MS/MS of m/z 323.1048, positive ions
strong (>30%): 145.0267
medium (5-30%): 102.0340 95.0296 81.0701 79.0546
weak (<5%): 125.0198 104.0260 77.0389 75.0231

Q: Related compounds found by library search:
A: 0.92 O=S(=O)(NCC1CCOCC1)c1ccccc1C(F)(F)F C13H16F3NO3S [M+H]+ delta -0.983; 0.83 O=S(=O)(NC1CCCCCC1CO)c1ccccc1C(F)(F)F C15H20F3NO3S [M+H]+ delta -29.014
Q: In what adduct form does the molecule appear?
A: [M+H]+
Q: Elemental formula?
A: C13H17F3N2O2S
Q: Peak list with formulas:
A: 145.0267 C7H4F3+, 125.0198 C7H3F2+, 81.0701 C6H9+, 79.0546 C6H7+, 77.0389 C6H5+, 75.0231 C6H3+
Q: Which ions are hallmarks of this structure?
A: 77.0389 = phenyl
Q: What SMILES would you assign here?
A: NCC1CCCC1NS(=O)(=O)c1ccccc1C(F)(F)F
Q: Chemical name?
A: N-[2-(aminomethyl)cyclopentyl]-2-(trifluoromethyl)benzene-1-sulfonamide
Q: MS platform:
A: Bruker timsTOF Pro 2
Q: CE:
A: 60 eV
